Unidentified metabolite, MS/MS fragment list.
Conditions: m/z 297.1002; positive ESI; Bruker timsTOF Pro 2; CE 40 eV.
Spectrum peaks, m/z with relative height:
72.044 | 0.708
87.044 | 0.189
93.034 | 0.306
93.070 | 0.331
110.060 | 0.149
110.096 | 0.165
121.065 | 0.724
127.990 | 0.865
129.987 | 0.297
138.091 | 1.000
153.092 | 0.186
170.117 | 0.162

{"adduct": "[M+H]+", "neutral_mass": "296.0928", "precursor_ion": "C14H18ClN2O3+", "fragments": "153.092 C9H13O2+; 138.091 C8H12NO+; 127.990 C5H3ClNO+; 121.065 C8H9O+; 93.070 C7H9+; 93.034 C6H5O+; 87.044 C4H7O2+; 72.044 C3H6NO+", "formula": "C14H17ClN2O3", "rdbe": "7", "groups": "ester, amide, methoxy, aryl chloride", "smiles": "COC(=O)C1C2CCC(C2)C1NC(=O)c1cc(Cl)c[nH]1"}
